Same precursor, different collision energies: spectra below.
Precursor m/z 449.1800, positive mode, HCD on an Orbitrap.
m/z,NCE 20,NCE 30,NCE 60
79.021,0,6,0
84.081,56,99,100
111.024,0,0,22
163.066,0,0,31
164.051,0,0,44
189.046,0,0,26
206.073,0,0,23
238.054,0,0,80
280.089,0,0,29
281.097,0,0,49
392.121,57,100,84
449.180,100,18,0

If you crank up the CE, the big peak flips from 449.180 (C25H23F2N4O2+) to 84.081 (C5H10N+).
adduct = [M+H]+
fragments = 392.121 C22H16F2N3O2+; 206.073 C10H9FN3O+; 189.046 C10H6FN2O+; 111.024 C6H4FO+; 84.081 C5H10N+
formula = C25H22F2N4O2
smiles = CN1CCN(c2nc3c(F)cccc3c(=O)n2-c2ccc(Oc3ccc(F)cc3)cc2)CC1
